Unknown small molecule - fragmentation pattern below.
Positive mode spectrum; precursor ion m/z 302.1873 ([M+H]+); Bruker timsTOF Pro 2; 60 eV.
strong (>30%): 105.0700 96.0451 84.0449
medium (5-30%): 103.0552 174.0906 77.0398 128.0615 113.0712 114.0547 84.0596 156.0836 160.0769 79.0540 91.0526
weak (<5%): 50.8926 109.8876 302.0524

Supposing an [M+H]+ ion, M works out to 302.1873 - 1.0073 = 301.1800 Da.
With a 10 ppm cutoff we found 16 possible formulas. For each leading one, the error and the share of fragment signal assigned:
C14H24FN3O3 -0.5 ppm, 89%
C17H23N3O2 +3.3 ppm, 92%
C10H20FN9O +8.4 ppm, 92%
Tied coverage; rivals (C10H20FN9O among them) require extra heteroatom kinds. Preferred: C17H23N3O2, +3.3 ppm, RDBE 8.
Given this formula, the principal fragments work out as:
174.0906 C11H12NO+, loss of C6H12N2O
128.0615 C10H8+, loss of C7H16N3O2
113.0712 C5H9N2O+, loss of C12H15NO
96.0451 C5H6NO+, loss of C12H18N2O
84.0449 C4H6NO+, loss of C13H18N2O
79.0540 C6H7+, loss of C11H17N3O2
77.0398 C6H5+, loss of C11H19N3O2; phenyl
We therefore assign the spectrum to Cc1cccc(C(C)(C)CNC(=O)NCc2cc(C)on2)c1, a compound of formula C17H23N3O2.
